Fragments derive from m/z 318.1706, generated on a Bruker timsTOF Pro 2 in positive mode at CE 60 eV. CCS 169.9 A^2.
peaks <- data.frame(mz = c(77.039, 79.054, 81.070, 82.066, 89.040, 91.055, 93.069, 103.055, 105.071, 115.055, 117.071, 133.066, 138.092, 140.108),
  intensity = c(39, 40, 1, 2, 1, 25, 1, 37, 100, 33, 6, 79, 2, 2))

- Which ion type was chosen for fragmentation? [M+H]+
- Give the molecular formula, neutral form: C18H23NO4
- Identify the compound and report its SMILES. O=C(O)CCC1CCCCN1C(=O)C1OCCc2ccccc21
- Name: 3-[1-(3,4-dihydro-1H-2-benzopyran-1-carbonyl)piperidin-2-yl]propanoic acid
